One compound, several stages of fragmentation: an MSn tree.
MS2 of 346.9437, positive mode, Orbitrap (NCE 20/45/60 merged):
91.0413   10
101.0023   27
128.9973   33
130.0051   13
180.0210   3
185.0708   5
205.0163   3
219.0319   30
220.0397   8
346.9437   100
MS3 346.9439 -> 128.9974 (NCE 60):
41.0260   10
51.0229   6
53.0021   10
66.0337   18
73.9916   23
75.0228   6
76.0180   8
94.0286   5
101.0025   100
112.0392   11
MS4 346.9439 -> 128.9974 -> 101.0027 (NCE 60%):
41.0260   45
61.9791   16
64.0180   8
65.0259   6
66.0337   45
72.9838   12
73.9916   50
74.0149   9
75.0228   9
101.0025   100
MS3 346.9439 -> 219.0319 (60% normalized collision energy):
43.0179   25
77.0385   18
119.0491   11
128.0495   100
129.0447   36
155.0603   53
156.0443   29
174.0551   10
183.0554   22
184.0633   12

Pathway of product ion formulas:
C11H9ClIN2O+ -(C6H5IN)-> C5H4ClNO+ -(CO)-> C4H4ClN+
C11H9ClIN2O+ -(HI)-> C11H8ClN2O+
1. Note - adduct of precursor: [M+H]+
2. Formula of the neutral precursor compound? C11H8ClIN2O
3. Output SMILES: Cc1nc(I)ccc1Oc1ccnc(Cl)c1
